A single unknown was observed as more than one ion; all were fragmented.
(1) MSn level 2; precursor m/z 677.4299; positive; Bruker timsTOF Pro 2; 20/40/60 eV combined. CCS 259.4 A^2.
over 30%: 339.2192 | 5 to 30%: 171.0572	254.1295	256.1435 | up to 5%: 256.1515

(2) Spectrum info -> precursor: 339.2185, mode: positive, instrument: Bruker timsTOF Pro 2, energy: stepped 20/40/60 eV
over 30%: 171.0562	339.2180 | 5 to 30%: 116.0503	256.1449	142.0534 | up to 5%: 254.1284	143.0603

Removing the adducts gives 338.2113 from 677.4299 as [2M+H]+; 338.2112 from 339.2185 as [M+H]+.
Formula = C20H26N4O
Fragments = from the [2M+H]+ precursor, 339.2192 C20H27N4O+, 256.1435 C15H18N3O+, 254.1295 C15H16N3O+, 171.0572 C10H7N2O+
Smiles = O=C(c1ccn(-c2ccccc2)n1)N1CCC(N2CCCCC2)CC1
